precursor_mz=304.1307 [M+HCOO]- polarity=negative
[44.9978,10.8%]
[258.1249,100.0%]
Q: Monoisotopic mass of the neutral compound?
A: 259.1321
Q: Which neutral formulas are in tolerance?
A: C7H17N9S (-1.0 ppm), C14H17N3O2 (+1.6 ppm), C11H21ClF3N (+4.0 ppm), C9H18ClN7 (+4.9 ppm); 8 CHNOPSFCl formulas within 5 ppm
Q: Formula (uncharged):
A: C14H17N3O2
Q: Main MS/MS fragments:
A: 258.1249 C14H16N3O2-
Q: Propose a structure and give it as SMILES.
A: Cc1[nH]nc2cc(NC(=O)C3CCOCC3)ccc12
Q: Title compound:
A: N-(3-methyl-1H-indazol-6-yl)oxane-4-carboxamide
Q: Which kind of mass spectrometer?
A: Orbitrap ID-X
Q: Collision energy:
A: NCE 15/20 merged
